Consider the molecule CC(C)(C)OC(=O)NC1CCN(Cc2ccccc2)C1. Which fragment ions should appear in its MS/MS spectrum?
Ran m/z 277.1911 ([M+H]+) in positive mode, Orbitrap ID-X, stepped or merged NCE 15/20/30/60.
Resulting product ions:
S (above 30% of base peak):
91.0539	221.1285
M (5-30%):
177.1387
W (below 5%):
68.0492	129.0657	160.1120	277.1913
